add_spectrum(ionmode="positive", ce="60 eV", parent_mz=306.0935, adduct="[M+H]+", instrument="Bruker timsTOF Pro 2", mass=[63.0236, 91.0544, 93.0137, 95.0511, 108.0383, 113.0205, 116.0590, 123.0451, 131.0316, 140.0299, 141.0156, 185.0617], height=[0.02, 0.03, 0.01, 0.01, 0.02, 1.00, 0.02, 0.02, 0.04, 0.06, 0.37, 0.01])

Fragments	141.0156 C7H3F2O+; 140.0299 C7H4F2N+; 113.0205 C6H3F2+
Diagnostic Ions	91.0544 = benzyl/tropylium
Formula	C16H13F2NO3
Groups	amide, phenol, benzene ring, aryl fluoride
Name	4-(3,5-difluorobenzoyl)-2,3,4,5-tetrahydro-1,4-benzoxazepin-8-ol
Smiles	O=C(c1cc(F)cc(F)c1)N1CCOc2cc(O)ccc2C1
